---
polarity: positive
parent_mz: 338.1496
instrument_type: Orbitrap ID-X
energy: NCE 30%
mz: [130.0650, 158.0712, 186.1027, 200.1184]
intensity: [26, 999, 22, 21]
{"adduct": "[M+H]+", "formula": "C19H19N3O3", "fragments": "158.0712 C9H8N3+", "class": "Organic oxygen compounds > Organooxygen compounds > Carbonyl compounds", "groups": "aldehyde; phenol; benzene ring; pyridine; pyrazole", "name": "Voxelotor", "smiles": "CC(C)n1nccc1-c1ncccc1COc1cccc(O)c1C=O"}
